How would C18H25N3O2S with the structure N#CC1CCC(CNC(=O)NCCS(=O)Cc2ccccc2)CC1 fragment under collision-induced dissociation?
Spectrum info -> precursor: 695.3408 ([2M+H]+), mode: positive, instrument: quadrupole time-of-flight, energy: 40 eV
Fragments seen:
- above 30% of base peak: 184.0796 [C9H14NOS+]
- 5-30%: 208.1456 [C11H18N3O+] 91.0549 [C7H7+] 210.0599 [C10H12NO2S+]
- below 5%: 167.0538 [C9H11OS+] 139.1239 [C8H15N2+]
CCS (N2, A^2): 255.4
